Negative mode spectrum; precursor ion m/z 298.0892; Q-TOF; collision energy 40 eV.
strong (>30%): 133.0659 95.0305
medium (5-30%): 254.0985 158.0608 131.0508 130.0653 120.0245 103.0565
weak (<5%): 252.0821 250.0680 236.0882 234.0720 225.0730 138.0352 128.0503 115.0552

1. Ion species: [M-H]-
2. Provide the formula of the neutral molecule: C17H14FNO3
3. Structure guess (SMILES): C(=O)(c1ccc(F)cc1)N1CCc2c(cccc2C(=O)O)C1
